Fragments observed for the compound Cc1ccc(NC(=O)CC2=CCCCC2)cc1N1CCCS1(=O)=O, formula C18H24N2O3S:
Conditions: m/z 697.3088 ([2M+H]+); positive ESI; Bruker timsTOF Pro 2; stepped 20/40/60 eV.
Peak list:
  349.1583, 100
  253.0635, 7
  227.0851, 8
  161.0716, 10
